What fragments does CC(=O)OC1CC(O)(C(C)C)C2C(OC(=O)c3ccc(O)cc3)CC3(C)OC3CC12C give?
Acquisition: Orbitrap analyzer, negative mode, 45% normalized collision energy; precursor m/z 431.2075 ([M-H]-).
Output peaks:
<pre>
peak 59.0135 / 37 "C2H3O2-"
peak 92.0264 / 33 "C6H4O-"
peak 93.0342 / 34 "C6H5O-"
peak 95.0135 / 5 "C5H3O2-"
peak 108.0213 / 6 "C6H4O2-"
peak 136.0162 / 76 "C7H4O3-"
peak 137.0241 / 100 "C7H5O3-"
peak 149.0969 / 3 "C10H13O-"
peak 215.1434 / 3 "C15H19O-"
peak 233.1536 / 6 "C15H21O2-"
peak 371.1844 / 38 "C22H27O5-"
peak 431.2059 / 17 "C24H31O7-"
</pre>
